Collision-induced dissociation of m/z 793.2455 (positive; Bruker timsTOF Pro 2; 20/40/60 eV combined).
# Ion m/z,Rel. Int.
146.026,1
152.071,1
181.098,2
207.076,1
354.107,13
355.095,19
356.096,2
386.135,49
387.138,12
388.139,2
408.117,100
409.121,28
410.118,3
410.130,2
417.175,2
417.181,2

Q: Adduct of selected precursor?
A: [2M+Na]+
Q: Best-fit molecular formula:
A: C19H19N3O6
Q: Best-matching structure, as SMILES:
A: CNC(=O)c1ccc(OC)c(NC(=O)C(=O)Nc2ccc(C(=O)OC)cc2)c1
